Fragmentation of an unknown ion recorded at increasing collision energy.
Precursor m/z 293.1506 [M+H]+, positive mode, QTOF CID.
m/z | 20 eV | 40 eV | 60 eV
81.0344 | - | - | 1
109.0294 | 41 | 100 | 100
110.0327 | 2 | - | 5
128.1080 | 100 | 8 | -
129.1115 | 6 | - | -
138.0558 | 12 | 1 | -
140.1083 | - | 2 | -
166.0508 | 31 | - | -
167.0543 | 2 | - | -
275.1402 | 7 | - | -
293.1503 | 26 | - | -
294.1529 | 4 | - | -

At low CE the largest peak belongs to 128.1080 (C7H14NO+); by high CE, 109.0294 (C6H5O2+) is largest.
fragments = 166.0508 C8H8NO3+, 138.0558 C7H8NO2+, 128.1080 C7H14NO+, 109.0294 C6H5O2+
formula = C15H20N2O4
smiles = Cc1occc1C(=O)NCC(=O)N1CC2(CCOCC2)C1
